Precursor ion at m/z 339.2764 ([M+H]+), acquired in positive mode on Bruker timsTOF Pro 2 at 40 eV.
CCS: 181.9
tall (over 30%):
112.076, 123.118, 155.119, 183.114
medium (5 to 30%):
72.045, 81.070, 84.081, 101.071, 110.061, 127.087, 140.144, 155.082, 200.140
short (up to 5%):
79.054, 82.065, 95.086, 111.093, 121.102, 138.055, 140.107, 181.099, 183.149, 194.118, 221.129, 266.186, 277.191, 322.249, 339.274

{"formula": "C18H34N4O2", "smiles": "CN(C)C(=O)N1CCC(C(=O)NC2CC(C)(C)NC(C)(C)C2)CC1", "name": "N1,N1-dimethyl-N4-(2,2,6,6-tetramethylpiperidin-4-yl)piperidine-1,4-dicarboxamide"}
